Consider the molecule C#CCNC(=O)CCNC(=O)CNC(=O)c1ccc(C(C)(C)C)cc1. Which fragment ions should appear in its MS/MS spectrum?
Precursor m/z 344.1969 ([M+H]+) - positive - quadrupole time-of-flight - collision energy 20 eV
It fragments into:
	344.197 : 3.6 (C19H26N3O3+)
	326.187 : 5.6 (C19H24N3O2+)
	289.155 : 22.1 (C16H21N2O3+)
	218.118 : 40.7 (C13H16NO2+)
	217.135 : 2.9 (C13H17N2O+)
	190.124 : 3.8 (C12H16NO+)
	161.097 : 74.4 (C11H13O+)
	127.087 : 100.0 (C6H11N2O+)
	110.061 : 2.3 (C6H8NO+)
CCS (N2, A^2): 200.1
